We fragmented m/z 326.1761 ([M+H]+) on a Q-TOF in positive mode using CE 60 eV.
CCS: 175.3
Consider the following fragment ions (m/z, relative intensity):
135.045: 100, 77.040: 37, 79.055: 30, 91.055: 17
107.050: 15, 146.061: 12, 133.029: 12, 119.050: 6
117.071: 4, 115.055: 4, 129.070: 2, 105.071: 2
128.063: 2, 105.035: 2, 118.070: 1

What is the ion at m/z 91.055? C7H7+. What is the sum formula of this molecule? C20H23NO3. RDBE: 10. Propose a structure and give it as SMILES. O=C(O)c1ccccc1CN1CCC(c2ccccc2)C(CO)C1. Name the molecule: rac-2-{[(3R,4R)-3-(hydroxymethyl)-4-phenylpiperidin-1-yl]methyl}benzoic acid.
